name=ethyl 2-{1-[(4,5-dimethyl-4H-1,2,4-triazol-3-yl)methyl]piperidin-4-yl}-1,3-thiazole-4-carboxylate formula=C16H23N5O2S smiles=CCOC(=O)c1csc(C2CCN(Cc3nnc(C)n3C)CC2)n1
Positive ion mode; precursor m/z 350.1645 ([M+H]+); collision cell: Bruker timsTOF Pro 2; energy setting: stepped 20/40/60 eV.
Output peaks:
Strong: 96.081 [C6H10N+] 182.027 [C8H8NO2S+] 253.101 [C12H17N2O2S+] | Medium: 164.017 [C8H6NOS+] 210.059 [C10H12NO2S+] 350.165 [C16H24N5O2S+] | Weak: 94.065 [C6H8N+] 207.059 [C10H11N2OS+]
